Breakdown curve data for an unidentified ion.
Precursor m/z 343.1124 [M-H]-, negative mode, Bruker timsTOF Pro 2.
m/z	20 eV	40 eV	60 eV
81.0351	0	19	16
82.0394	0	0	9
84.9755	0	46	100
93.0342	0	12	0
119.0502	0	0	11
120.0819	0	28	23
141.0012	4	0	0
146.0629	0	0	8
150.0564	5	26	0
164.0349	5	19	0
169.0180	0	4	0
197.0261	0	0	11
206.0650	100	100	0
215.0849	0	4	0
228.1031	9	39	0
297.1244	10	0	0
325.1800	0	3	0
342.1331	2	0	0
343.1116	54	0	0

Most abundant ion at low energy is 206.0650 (C11H12NOS-); at high energy it is 84.9755 (C3HOS-).
Write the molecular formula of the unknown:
C18H20N2O3S
Identified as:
N-(2,4-dimethylphenyl)-3-(3-methylfuran-2-carbonyl)-1,3-thiazolidine-4-carboxamide
Proposed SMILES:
Cc1ccc(NC(=O)C2CSCN2C(=O)c2occc2C)c(C)c1
